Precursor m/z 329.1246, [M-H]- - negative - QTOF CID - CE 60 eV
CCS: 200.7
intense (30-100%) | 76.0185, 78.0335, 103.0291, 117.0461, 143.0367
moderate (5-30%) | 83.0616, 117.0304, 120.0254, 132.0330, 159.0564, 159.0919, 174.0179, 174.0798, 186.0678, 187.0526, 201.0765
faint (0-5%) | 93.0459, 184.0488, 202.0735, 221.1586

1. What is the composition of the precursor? C16H17N4O4-
2. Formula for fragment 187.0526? C10H7N2O2-
3. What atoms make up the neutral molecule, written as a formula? C16H18N4O4
4. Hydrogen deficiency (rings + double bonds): 10
5. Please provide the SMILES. n1cc(C(=O)O)cc(C(=O)NC(c2nc(C3CC3)no2)C(C)C)c1
